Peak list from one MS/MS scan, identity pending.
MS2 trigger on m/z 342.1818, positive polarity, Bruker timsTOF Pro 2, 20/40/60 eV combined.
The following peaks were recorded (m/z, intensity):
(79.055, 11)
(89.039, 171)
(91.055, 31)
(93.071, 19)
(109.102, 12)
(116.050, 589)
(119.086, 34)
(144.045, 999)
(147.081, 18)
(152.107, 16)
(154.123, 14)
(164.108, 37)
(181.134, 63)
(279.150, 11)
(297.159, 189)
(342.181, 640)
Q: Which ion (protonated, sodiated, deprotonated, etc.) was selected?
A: [M+H]+
Q: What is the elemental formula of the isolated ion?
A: C19H24N3O3+
Q: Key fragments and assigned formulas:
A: 297.159 C18H21N2O2+; 181.134 C10H17N2O+; 164.108 C10H14NO+; 144.045 C9H6NO+; 119.086 C9H11+; 116.050 C8H6N+; 91.055 C7H7+; 89.039 C7H5+
Q: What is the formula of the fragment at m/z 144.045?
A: C9H6NO+
Q: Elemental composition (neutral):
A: C19H23N3O3
Q: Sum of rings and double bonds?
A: 10
Q: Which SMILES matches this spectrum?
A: Cc1c(C#N)cccc1C(=O)N1CCC(C2CCC(C(N)=O)O2)CC1
Q: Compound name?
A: (2R,5S)-5-[1-(3-cyano-2-methylbenzoyl)piperidin-4-yl]oxolane-2-carboxamide
